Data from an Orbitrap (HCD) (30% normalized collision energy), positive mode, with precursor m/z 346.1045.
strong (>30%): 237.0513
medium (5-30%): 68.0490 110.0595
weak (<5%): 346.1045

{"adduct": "[M+H]+", "neutral_mass": "345.0970", "formula": "C17H19N3OS2", "precursor_ion": "C17H20N3OS2+", "rdbe": "10", "groups": "thioether, thiophene, pyrimidine", "smiles": "Cc1noc(C)c1CSc1ncnc2sc3c(c12)CCCCC3"}
